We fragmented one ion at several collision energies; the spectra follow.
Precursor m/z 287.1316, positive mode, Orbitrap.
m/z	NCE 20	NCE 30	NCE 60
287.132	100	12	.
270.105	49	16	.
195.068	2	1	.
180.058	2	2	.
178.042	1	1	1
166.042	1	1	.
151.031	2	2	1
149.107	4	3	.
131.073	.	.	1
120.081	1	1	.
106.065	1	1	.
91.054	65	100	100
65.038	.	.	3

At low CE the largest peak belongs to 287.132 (C17H20ClN2+); by high CE, 91.054 (C7H7+) is largest.
ADDUCT	[M+H]+
FRAGMENTS	270.105 C17H17ClN+; 91.054 C7H7+
FORMULA	C17H19ClN2
NAME	(3R,4S)-1-Benzyl-4-(4-chlorophenyl)pyrrolidin-3-amine
SMILES	NC1CN(Cc2ccccc2)CC1c1ccc(Cl)cc1
